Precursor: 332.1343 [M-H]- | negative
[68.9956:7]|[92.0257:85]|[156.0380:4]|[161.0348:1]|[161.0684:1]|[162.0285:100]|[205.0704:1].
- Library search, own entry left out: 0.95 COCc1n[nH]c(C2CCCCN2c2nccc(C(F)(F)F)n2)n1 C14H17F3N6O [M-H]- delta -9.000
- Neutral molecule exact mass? 333.1413
- Deduce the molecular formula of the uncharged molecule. C13H18F3N5O2
- Fragment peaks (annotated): 162.0285 C5H3F3N3-; 92.0257 C4H2N3-; 68.9956 CF3-
- Give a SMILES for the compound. c1cc(C(F)(F)F)nc(NCCNC(=O)C2CC(OC)CN2)n1
- Instrument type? Bruker timsTOF Pro 2
- Energy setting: 60 eV
- CCS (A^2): 185.6
